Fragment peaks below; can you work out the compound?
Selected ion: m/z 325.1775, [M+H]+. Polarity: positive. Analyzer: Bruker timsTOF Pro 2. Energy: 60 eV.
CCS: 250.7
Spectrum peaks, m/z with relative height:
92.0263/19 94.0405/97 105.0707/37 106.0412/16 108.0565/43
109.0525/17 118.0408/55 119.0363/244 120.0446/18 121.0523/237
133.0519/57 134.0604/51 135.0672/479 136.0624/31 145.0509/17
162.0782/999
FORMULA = C17H20N6O
SMILES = c1nc(N(C)CC(=O)N(C)CCc2ccccc2)c2[nH]cnc2n1
